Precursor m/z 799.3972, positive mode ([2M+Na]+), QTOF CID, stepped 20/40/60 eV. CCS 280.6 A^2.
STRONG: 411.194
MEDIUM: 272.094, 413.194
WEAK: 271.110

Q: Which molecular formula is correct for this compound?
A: C18H32N2O5S
Q: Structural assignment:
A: CCCCS(=O)(=O)N1CCC(C(=O)NC2(C(=O)O)CCC(C)CC2)CC1
